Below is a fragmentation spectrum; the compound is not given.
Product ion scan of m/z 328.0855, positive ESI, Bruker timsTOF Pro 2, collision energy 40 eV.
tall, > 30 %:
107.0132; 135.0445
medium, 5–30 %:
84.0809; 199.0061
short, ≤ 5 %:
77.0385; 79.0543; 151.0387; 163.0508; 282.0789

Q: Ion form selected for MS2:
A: [M+H]+
Q: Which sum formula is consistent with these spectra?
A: C14H17NO6S
Q: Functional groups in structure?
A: carboxylic acid; sulfonamide; benzene ring; pyrrolidine
Q: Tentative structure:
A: N1(S(=O)(=O)c2cccc3c2OCCO3)C(C)CCC1C(=O)O
